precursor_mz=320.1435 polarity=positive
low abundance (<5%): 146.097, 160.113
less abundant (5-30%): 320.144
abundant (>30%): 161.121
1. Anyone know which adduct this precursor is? [M+H]+
2. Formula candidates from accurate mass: C13H22FN3O3S (-1.2 ppm), C10H20F3N3O5 (+2.3 ppm), C16H21N3O2S (+2.4 ppm); 43 CHNOPSFCl formulas within 10 ppm
3. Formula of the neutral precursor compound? C16H21N3O2S
4. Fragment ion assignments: 161.121 C11H15N+, 160.113 C11H14N+
5. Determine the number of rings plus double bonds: 8
6. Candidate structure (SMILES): S(=O)(=O)(c1cn(C)c(C)n1)N1CCCc2cccc(CC)c21
7. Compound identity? 1-[(1,2-dimethyl-1H-imidazol-4-yl)sulfonyl]-8-ethyl-1,2,3,4-tetrahydroquinoline
8. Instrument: Bruker timsTOF Pro 2
9. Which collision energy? 20 eV
10. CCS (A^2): 171.5
